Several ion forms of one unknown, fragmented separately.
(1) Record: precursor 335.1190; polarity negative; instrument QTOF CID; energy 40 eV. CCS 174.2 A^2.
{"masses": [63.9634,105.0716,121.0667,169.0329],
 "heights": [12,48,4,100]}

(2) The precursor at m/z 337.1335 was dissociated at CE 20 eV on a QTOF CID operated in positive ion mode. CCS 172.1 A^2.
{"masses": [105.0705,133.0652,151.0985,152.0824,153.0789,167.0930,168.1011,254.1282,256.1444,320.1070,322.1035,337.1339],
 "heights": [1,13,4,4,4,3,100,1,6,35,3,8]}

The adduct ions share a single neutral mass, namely 336.1263 from 335.1190 as [M-H]-; 336.1262 from 337.1335 as [M+H]+.
Identify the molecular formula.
C15H20N4O3S
Main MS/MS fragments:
from the [M+H]+ precursor, 320.1070 C15H18N3O3S+, 152.0824 C7H10N3O+, 151.0985 C7H11N4+
In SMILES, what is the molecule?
Cc1ccc(C)c(S(=O)(=O)Nc2c(C(C)C)n[nH]c2C(N)=O)c1
